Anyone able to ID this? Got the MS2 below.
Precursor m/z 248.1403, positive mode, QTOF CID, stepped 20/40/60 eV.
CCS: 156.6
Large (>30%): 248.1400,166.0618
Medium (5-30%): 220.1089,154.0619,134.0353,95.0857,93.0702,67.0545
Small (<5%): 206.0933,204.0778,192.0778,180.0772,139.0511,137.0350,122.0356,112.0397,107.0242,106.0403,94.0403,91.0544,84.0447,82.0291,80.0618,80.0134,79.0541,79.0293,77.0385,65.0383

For [M+H]+ the neutral molecule weighs 248.1403 - 1.0073 = 247.1330.
My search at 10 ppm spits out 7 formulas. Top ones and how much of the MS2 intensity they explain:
C10H18FN3O3 -0.8 ppm, 30%
C11H22NO3P -2.9 ppm, 29%
C13H17N3O2 +3.8 ppm, 99%
C8H18ClN7 +7.3 ppm, 37%
C10H21N3O2S -9.8 ppm, 29%
The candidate C13H17N3O2 wins on explained fragment intensity; error +3.8 ppm, RDBE 7.
Major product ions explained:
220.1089 C11H14N3O2+, loss of ethylene (C2H4)
166.0618 C7H8N3O2+, loss of C6H10
154.0619 C6H8N3O2+, loss of C7H10
134.0353 C6H4N3O+, loss of C7H14O
95.0857 C7H11+, loss of C6H7N3O2
93.0702 C7H9+, loss of C6H9N3O2
67.0545 C5H7+, loss of C8H11N3O2
Assign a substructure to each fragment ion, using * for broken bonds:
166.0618 *CN(*)c1ncc(C(=O)OC)cn1
154.0619 *N(*)c1ncc(C(=O)OC)cn1
95.0857 *CCCC1(*)CCC1
93.0702 *CCCC1(*)CCC1
This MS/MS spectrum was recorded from COC(=O)c1cnc(N2CCCC23CCC3)nc1, which has the formula C13H17N3O2.
